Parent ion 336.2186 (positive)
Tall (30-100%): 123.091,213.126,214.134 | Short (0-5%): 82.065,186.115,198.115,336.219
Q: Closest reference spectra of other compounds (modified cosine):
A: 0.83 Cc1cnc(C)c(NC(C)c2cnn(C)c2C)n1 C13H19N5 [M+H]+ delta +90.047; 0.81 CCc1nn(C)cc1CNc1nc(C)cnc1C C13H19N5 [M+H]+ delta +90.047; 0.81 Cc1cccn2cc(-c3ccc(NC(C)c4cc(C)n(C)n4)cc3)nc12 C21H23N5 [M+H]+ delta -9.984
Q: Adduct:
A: [M+H]+
Q: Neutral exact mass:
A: 335.2110
Q: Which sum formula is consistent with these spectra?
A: C20H25N5
Q: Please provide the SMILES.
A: C(C)(Nc1ccc(-c2cn3c(n2)CCCC3)cc1)c1cc(C)n(C)n1
Q: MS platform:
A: Orbitrap ID-X
Q: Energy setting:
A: NCE 45
